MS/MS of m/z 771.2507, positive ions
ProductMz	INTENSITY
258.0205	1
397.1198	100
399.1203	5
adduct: [2M+Na]+
neutral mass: 374.1300
formula: C19H22N2O4S
instrument: Bruker timsTOF Pro 2
collision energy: 40 eV
ccs: 258.9
